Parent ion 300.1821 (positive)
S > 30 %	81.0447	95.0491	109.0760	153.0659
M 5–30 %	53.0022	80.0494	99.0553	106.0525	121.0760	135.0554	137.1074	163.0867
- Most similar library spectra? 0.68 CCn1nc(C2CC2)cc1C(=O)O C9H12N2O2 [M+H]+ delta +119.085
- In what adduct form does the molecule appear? [M+H]+
- Enter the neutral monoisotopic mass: 299.1746
- Write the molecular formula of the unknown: C16H21N5O
- Fragmentation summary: 163.0867 C9H11N2O+, 137.1074 C8H13N2+, 121.0760 C7H9N2+, 109.0760 C6H9N2+, 81.0447 C4H5N2+
- Connectivity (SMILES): CCCc1nccnc1NC(=O)c1cc(C2CC2)nn1CC
- Instrument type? Orbitrap ID-X
- Which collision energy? NCE 60%
